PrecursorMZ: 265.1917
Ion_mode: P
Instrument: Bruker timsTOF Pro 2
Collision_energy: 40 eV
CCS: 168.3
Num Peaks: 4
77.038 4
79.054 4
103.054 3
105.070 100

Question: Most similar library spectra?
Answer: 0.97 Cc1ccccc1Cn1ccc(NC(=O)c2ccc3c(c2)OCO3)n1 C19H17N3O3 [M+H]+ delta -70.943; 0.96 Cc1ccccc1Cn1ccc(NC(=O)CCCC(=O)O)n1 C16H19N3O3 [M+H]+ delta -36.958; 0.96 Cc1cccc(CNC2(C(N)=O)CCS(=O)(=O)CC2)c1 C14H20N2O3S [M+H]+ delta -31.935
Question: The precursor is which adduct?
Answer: [M+H]+
Question: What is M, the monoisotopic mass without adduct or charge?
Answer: 264.1838
Question: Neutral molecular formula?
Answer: C15H24N2O2
Question: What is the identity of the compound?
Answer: 2-[(1-hydroxy-2-methylpropan-2-yl)(methyl)amino]-N-[(2-methylphenyl)methyl]acetamide
Question: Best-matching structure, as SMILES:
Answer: c1ccc(C)c(CNC(=O)CN(C)C(C)(C)CO)c1
